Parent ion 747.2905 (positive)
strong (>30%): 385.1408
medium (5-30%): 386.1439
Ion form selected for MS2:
[2M+Na]+
Exact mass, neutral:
362.1510
So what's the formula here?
C18H23ClN4O2
Annotated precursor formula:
C36H46Cl2N8NaO4+
MS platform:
Bruker timsTOF Pro 2
CE:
20 eV
Collision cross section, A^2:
268.8
